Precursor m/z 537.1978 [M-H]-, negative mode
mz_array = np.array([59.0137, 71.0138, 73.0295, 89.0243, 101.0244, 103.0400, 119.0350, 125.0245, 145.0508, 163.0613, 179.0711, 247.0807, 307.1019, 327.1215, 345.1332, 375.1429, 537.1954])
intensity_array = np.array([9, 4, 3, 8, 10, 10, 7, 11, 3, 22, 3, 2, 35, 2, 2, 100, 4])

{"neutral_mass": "538.2050", "formula": "C26H34O12", "fragments": "163.0613 C6H11O5-, 125.0245 C6H5O3-, 119.0350 C4H7O4-, 103.0400 C4H7O3-, 101.0244 C4H5O3-, 89.0243 C3H5O3-, 71.0138 C3H3O2-, 59.0137 C2H3O2-", "instrument": "Orbitrap ID-X", "collision_energy": "NCE 20"}
